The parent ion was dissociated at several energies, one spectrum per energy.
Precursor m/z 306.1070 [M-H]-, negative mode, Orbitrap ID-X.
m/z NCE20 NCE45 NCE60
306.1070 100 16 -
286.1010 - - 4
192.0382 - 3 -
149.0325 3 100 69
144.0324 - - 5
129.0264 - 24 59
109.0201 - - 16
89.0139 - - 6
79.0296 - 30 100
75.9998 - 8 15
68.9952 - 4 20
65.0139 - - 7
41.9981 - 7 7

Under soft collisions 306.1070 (C12H15F3N3O3-) leads; under hard collisions 79.0296 (C4H3N2-) leads.
{"fragments": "149.0325 C5H4F3N2-; 129.0264 C5H3F2N2-; 109.0201 C5H2FN2-; 79.0296 C4H3N2-; 68.9952 CF3-", "formula": "C12H16F3N3O3", "smiles": "Cc1c(C(=O)NC2(CCO)CCOC2)n[nH]c1C(F)(F)F"}
